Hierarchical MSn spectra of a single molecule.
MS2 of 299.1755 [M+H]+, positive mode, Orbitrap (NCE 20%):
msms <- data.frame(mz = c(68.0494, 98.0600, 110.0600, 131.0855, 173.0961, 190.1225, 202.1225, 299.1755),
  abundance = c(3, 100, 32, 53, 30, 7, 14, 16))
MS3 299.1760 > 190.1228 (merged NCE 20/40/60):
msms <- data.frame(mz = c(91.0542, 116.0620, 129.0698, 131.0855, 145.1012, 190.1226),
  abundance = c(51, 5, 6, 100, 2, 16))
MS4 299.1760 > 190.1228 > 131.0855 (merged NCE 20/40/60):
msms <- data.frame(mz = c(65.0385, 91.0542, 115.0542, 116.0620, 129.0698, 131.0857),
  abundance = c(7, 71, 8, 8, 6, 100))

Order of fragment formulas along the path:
C18H23N2O2+ -(C6H7NO)-> C12H16NO+ -(C2H5NO)-> C10H11+
Question: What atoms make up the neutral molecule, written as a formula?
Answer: C18H22N2O2
Question: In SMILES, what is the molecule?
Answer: Cc1noc(C)c1CNC(=O)CC1CCCc2ccccc21
